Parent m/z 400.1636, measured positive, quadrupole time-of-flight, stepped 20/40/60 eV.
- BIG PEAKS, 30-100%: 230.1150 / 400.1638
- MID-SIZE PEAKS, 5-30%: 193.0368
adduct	[M+Na]+
neutral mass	377.1739
formula	C22H23N3O3
fragments	230.1150 C12H17NNaO2+; 193.0368 C10H6N2NaO+
smiles	COc1ccc(C2CCCN2C(=O)Nc2cccc3cccnc23)cc1OC
